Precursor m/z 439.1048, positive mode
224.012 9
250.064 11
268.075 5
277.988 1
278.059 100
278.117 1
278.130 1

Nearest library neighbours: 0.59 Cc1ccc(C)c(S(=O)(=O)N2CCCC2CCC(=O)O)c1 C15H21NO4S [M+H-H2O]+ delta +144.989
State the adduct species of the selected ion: [M+H]+
What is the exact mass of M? 438.0973
Formulas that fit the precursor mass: C11H19ClF4N8O2S (-0.3 ppm), C19H17F3N4O3S (+0.4 ppm), C13H19FN6O8S (+1.4 ppm); 154 CHNOPSFCl formulas within 5 ppm
Which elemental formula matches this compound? C19H17F3N4O3S
Peak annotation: 278.059 C12H12N3O3S+, 250.064 C11H12N3O2S+, 224.012 C8H6N3O3S+
Structure, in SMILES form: C(F)(F)(F)c1ccccc1NC(=O)Cn1ncc2c(c1=O)N(CC1CC1)C(=O)CS2
Which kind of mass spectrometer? Orbitrap ID-X
CE: NCE 20
